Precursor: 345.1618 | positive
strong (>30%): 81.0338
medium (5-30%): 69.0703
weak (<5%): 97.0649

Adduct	[M+H]+
Formula	C19H21FN2O3
Fragments	97.0649 C6H9O+; 81.0338 C5H5O+; 69.0703 C5H9+
Smiles	O=C(NCC(=O)N(Cc1ccco1)c1ccc(F)cc1)C1CCCC1
Name	2-(cyclopentylformamido)-N-(4-fluorophenyl)-N-[(furan-2-yl)methyl]acetamide
Instrument	Bruker timsTOF Pro 2
Collision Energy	60 eV
Ccs	183.5
